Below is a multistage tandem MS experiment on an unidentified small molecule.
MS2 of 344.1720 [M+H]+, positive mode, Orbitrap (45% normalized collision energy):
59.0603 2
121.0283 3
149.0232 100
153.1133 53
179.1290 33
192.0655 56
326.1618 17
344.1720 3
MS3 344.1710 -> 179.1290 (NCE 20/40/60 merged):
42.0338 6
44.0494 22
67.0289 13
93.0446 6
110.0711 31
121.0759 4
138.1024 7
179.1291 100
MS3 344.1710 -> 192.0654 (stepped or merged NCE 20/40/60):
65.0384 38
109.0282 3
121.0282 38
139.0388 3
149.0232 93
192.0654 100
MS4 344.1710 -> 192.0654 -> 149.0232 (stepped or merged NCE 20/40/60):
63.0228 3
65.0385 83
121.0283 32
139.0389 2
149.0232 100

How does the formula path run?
C17H22N5O3+ -(C8H7NO3)-> C9H15N4+
C17H22N5O3+ -(C7H12N4)-> C10H10NO3+ -(C2H5N)-> C8H5O3+
- Formula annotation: C17H21N5O3
- Please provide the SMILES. CCNc1cc(NCCNC(=O)c2ccc3c(c2)OCO3)nc(C)n1
